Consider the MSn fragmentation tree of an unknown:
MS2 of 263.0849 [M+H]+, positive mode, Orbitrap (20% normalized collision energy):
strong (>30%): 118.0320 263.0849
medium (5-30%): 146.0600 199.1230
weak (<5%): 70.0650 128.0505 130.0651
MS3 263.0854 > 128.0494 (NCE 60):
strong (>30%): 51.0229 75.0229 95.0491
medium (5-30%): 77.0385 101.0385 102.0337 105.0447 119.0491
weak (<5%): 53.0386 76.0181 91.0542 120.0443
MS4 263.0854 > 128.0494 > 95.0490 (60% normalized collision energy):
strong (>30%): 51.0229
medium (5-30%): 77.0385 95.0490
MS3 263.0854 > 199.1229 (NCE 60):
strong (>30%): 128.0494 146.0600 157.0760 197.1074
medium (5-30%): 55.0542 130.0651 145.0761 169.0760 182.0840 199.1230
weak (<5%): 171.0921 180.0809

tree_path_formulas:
C13H15N2O2S+ -(C4H9NO2S)-> C9H6N+
Molecular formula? C13H14N2O2S
Q: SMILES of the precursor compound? O=S(=O)(c1ccc2ccccc2n1)N1CCCC1
